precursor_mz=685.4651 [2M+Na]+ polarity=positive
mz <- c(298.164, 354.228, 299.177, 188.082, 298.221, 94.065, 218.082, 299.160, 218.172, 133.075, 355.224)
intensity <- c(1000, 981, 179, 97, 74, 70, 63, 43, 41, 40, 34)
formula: C18H29N5O
rdbe: 7
smiles: Cn1ccc(CNC(=O)Nc2cc(C(C)(C)C)nn2C(C)(C)C)c1
name: 1-(1,3-di-tert-butyl-1H-pyrazol-5-yl)-3-[(1-methyl-1H-pyrrol-3-yl)methyl]urea
instrument: Bruker timsTOF Pro 2
collision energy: 60 eV
ccs: 270.6
